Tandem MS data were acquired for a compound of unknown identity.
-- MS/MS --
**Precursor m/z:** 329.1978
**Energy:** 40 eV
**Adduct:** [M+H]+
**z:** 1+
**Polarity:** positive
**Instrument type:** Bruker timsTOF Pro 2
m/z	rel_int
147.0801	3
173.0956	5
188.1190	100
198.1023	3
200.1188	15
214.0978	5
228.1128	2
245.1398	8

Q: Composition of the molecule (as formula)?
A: C18H24N4O2
Q: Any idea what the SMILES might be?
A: c1(NC(=O)CNC(=O)C(C)(C)C)ccc2c(c1)nc(C1CC1)n2C
